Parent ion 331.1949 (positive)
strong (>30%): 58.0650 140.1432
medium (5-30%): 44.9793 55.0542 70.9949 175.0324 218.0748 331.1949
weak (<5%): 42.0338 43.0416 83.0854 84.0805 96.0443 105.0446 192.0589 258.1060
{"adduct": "[M+H]+", "candidate_formulas": "C18H26N4S (-0.6 ppm), C12H25F3N4O3 (-0.8 ppm), C20H27ClN2 (+4.1 ppm); 13 CHNOPSFCl formulas within 5 ppm", "formula": "C18H26N4S", "precursor_ion": "C18H27N4S+", "fragments": "218.0748 C11H12N3S+; 175.0324 C9H7N2S+; 140.1432 C9H18N+; 58.0650 C3H8N+; 55.0542 C4H7+", "diagnostic_ions": "84.0805 = tetrahydropyridinium (piperidine type)", "smiles": "CC1(C)CC(NCc2csc(-c3ccccn3)n2)CC(C)(C)N1", "instrument": "Orbitrap ID-X, MSn scans merged into one pseudo-MS2", "collision_energy": "stepped or merged NCE 20/30/40/60"}
